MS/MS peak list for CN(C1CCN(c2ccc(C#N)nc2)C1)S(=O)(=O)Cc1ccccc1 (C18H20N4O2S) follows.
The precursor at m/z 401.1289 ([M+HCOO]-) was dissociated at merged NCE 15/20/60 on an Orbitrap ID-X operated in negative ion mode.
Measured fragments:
**high, 30-100%** 44.998; 184.043; 355.123
**mid, 5-30%** 63.962; 92.988; 107.975; 201.114
**low, 0-5%** 70.066; 118.040; 155.017
